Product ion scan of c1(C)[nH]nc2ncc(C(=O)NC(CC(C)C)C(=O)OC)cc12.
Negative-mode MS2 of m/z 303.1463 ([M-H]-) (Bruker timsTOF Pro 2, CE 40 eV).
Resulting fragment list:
DOMINANT (>30%): 131.049, 132.057 [C7H6N3-], 243.125 [C13H15N4O-]
INTERMEDIATE (5-30%): 157.052 [C8H5N4-], 159.043, 170.060, 186.053, 199.062 [C10H7N4O-], 201.077 [C10H9N4O-]
MINOR (<5%): 185.094, 200.118, 227.130 [C13H15N4-], 228.099
